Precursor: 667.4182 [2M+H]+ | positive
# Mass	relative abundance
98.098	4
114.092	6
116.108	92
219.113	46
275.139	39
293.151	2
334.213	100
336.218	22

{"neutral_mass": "333.2052", "formula": "C18H27N3O3", "fragments": "334.213 C18H28N3O3+, 275.139 C15H19N2O3+, 219.113 C12H15N2O2+, 116.108 C6H14NO+, 114.092 C6H12NO+", "groups": "amide, urea, benzene ring, morpholine", "smiles": "C(C)(C)NC(=O)c1cccc(CNC(=O)N2CC(C)OC(C)C2)c1", "instrument": "Bruker timsTOF Pro 2", "collision_energy": "40 eV", "ccs": "256.0"}
